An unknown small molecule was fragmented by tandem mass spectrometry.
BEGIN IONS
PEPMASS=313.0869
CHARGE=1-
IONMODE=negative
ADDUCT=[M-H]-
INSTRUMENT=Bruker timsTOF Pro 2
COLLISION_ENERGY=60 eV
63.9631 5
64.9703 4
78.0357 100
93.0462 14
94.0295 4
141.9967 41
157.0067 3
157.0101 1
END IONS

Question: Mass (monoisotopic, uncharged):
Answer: 314.0936
Question: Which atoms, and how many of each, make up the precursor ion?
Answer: C13H17N2O5S-
Question: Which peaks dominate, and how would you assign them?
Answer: 141.9967 C5H4NO2S-; 94.0295 C5H4NO-; 78.0357 C5H4N-; 64.9703 HO2S-; 63.9631 O2S-
Question: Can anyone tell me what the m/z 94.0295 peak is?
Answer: C5H4NO-
Question: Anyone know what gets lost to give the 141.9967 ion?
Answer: C8H13NO3
Question: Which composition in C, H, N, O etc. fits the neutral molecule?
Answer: C13H18N2O5S
Question: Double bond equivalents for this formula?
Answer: 6
Question: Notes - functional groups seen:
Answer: carboxylic acid, sulfonamide, pyridine
Question: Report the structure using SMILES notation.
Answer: C(C)C(NS(=O)(=O)c1ccc(C(=O)O)nc1)C1CCCO1
